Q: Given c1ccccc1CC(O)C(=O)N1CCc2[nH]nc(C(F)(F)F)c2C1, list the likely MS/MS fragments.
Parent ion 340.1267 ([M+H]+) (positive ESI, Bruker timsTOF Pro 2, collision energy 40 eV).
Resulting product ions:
m/z 198.0481, intensità 1.00 / m/z 175.0482, intensità 0.44 / m/z 192.0748, intensità 0.37 / m/z 218.0540, intensità 0.35 / m/z 190.0592, intensità 0.27 / m/z 155.0423, intensità 0.27 / m/z 103.0551, intensità 0.17 / m/z 163.0484, intensità 0.17 / m/z 121.0650, intensità 0.11 / m/z 172.0687, intensità 0.08 / m/z 105.0709, intensità 0.05 / m/z 148.0380, intensità 0.04
Collision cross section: 172.7
